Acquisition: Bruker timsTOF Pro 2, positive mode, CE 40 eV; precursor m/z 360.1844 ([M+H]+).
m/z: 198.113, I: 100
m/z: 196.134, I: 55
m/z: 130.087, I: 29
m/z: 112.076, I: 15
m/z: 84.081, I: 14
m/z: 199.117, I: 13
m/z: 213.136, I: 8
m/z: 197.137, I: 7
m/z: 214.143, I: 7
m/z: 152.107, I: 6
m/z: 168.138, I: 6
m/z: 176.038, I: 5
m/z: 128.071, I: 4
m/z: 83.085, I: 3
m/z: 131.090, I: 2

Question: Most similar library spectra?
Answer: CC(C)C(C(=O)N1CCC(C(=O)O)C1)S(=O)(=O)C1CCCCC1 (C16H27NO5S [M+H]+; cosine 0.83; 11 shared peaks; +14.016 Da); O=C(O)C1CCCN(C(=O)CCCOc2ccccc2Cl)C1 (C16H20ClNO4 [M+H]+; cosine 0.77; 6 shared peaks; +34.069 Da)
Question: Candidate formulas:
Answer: C17H29NO5S (+1.3 ppm), C18H31ClNO2P (-2.7 ppm), C12H30ClN5O3S (+3.7 ppm), C13H29NO10 (-5.6 ppm); 50 CHNOPSFCl formulas within 10 ppm
Question: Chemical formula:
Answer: C17H29NO5S
Question: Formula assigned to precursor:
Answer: C17H30NO5S+
Question: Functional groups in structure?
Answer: carboxylic acid; amide; sulfone; pyrrolidine
Question: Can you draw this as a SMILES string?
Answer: CC(C)C(C(=O)N1CCC(C)(C(=O)O)C1)S(=O)(=O)C1CCCCC1
